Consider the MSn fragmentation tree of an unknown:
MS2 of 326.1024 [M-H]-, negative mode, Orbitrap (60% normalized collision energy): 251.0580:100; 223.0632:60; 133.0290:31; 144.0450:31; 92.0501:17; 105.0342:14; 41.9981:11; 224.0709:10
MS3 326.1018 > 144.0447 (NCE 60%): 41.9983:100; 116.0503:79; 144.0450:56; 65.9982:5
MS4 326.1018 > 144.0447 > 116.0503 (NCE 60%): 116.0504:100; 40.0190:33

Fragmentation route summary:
C18H16NO5- -(C9H10O4)-> C9H6NO- -(CO)-> C8H6N-
Formula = C18H17NO5
Class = Cinnamic acid amides
Smiles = COc1ccc(C=CC(=O)Nc2ccccc2C(=O)O)cc1OC
Name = tranilast
